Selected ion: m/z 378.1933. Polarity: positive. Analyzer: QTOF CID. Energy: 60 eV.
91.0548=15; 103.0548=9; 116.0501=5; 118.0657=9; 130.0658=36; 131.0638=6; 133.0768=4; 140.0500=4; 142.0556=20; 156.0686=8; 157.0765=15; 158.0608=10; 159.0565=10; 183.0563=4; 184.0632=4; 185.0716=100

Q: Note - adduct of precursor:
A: [M+H]+
Q: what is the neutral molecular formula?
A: C21H23N5O2
Q: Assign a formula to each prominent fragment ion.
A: 185.0716 C11H9N2O+, 159.0565 C9H7N2O+, 157.0765 C10H9N2+, 130.0658 C9H8N+, 91.0548 C7H7+
Q: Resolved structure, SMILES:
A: c1nn(-c2ccccc2C)cc1C(=O)NCc1cccc(N2CCOCC2)n1
